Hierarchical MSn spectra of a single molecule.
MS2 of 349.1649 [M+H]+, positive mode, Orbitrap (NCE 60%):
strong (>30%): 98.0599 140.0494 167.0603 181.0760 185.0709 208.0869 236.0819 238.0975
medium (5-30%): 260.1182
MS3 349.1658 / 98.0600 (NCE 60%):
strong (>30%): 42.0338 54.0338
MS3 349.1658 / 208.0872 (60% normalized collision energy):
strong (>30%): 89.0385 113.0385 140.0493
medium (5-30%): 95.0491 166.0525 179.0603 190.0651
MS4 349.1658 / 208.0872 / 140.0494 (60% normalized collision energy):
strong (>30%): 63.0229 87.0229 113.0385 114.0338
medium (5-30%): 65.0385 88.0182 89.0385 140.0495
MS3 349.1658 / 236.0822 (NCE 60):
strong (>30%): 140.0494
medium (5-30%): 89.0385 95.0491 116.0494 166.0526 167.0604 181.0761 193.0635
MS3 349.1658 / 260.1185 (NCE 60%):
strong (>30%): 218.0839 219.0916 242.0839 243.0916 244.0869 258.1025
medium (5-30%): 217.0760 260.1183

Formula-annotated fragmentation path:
C20H21N4O2+, minus C15H13N3O gives C5H8NO+
C20H21N4O2+, minus C7H11NO2 gives C13H10N3+
C20H21N4O2+, minus C6H11NO gives C14H10N3O+
Provide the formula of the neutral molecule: C20H20N4O2. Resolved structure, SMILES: Cc1nn(-c2ccccc2)c2ncc(C(=O)N3CCOCC34CC4)cc12.
